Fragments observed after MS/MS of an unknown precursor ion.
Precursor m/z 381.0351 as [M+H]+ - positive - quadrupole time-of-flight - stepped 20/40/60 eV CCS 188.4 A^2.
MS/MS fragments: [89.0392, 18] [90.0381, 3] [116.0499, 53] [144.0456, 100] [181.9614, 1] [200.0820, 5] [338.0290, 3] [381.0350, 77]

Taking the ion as [M+H]+, the neutral mass is 381.0351 - 1.0073 = 380.0278 Da.
The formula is C18H13BrN4O (+1.4 ppm, RDBE 14).
Interpretation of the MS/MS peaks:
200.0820 C11H10N3O+, loss of C7H4BrN
144.0456 C9H6NO+, loss of C9H8BrN3
116.0499 C8H6N+, loss of C10H8BrN3O
89.0392 C7H5+, loss of C11H9BrN4O
With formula C18H13BrN4O, the structure that explains the spectrum is N#CCc1cccc(C(=O)Nc2cnn(-c3ccccc3Br)c2)c1.
